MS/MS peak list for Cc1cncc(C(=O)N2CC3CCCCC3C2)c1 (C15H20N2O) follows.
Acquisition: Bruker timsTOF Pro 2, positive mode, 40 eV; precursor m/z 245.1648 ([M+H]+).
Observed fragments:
# LARGE [over 30%]
122.0604 [C7H8NO+]
# MEDIUM [5 to 30%]
94.0651 [C6H8N+],124.1123 [C8H14N+],245.1652 [C15H21N2O+]
# SMALL [up to 5%]
67.0543 [C5H7+],92.0495 [C6H6N+],93.0568 [C6H7N+],95.0855 [C7H11+]
CCS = 165.3
